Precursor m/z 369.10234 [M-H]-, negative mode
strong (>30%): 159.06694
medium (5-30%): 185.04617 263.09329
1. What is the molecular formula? C18H18N4O3S
2. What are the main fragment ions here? 263.09329 C15H11N4O-; 185.04617 C9H5N4O-; 159.06694 C8H7N4-
3. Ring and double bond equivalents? 12
4. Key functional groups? amide, sulfone, benzene ring
5. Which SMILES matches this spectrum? CC(C)S(=O)(=O)c1ccccc1C(=O)Nc1cccc(-c2ncn[nH]2)c1
6. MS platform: Orbitrap ID-X
7. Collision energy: NCE 30
